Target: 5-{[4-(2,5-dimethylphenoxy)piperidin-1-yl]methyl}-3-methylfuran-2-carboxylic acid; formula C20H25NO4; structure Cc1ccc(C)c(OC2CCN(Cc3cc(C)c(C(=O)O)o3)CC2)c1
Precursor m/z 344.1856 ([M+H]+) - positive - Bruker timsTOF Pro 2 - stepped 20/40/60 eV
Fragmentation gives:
Dominant [above 30% of base peak]: 139.039 [C7H7O3+] / 344.186 [C20H26NO4+]
Intermediate [5-30%]: 83.049 [C5H7O+] / 84.081 [C5H10N+] / 93.034 [C6H5O+] / 95.049 [C6H7O+] / 111.044 [C6H7O2+] / 222.113 [C12H16NO3+]
Minor [below 5%]: 65.039 [C5H5+] / 82.065 [C5H8N+]
Collision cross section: 192.5
